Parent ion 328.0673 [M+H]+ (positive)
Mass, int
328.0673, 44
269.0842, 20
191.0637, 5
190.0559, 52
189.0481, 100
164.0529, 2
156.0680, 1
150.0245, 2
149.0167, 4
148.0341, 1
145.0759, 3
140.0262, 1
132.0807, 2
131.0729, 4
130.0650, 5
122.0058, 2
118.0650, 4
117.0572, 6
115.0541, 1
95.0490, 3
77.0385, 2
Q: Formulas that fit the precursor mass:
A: C17H14ClN3S (+1.0 ppm), C7H14F4N3O5P (-2.1 ppm), C13H13NO9 (+3.0 ppm), C15H10FN5OS (+3.1 ppm); 41 CHNOPSFCl formulas within 5 ppm
Q: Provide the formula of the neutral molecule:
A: C17H14ClN3S
Q: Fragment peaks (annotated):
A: 191.0637 C10H11N2S+, 190.0559 C10H10N2S+, 189.0481 C10H9N2S+
Q: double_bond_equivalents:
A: 12
Q: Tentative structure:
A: Cc1csc(=NN=Cc2ccccc2Cl)n1-c1ccccc1
Q: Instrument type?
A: Orbitrap ID-X, MSn scans merged into one pseudo-MS2
Q: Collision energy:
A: merged NCE 20/30/40/60
